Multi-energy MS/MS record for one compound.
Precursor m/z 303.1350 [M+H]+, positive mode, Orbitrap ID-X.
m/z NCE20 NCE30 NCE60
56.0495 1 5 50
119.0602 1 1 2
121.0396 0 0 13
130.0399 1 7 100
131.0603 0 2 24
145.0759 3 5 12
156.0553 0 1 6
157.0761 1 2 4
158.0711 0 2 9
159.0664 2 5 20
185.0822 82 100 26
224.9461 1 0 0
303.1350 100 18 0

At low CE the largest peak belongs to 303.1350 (C17H15N6+); by high CE, 130.0399 (C7H4N3+) is largest.
Fragments	185.0822 C10H9N4+; 159.0664 C8H7N4+; 145.0759 C9H9N2+; 131.0603 C8H7N2+; 130.0399 C7H4N3+; 56.0495 C3H6N+
Formula	C17H14N6
Smiles	c1ccc2c(c1)ncn2C1CN(c2ncnc3cnccc23)C1
